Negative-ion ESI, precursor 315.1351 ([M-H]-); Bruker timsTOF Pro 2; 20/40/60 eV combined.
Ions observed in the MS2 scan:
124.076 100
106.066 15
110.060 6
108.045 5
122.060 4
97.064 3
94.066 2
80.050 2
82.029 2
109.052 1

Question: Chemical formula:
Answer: C17H20N2O4
Question: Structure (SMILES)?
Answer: CC(C)c1cnc(CN2CCOc3ccccc3C2C(=O)O)o1
